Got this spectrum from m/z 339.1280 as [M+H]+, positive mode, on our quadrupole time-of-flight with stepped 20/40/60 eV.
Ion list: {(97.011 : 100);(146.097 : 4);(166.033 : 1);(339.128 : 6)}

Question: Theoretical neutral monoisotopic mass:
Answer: 338.1201
Question: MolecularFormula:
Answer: C18H18N4OS
Question: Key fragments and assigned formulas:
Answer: 146.097 C10H12N+, 97.011 C5H5S+
Question: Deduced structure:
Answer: CC1c2ccccc2CCN1C(=O)c1cn(Cc2cccs2)nn1
Question: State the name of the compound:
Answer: 1-methyl-2-{1-[(thiophen-2-yl)methyl]-1H-1,2,3-triazole-4-carbonyl}-1,2,3,4-tetrahydroisoquinoline
